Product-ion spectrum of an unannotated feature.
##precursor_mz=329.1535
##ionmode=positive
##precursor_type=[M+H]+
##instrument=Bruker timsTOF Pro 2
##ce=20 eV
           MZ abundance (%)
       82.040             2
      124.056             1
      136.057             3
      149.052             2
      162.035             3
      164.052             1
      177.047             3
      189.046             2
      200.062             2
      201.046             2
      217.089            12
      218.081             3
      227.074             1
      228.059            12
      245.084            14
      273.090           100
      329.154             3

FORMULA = C16H17FN6O
SMILES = CC(C)(C)n1cc(NC(=O)c2cn(-c3ccc(F)cc3)nn2)cn1
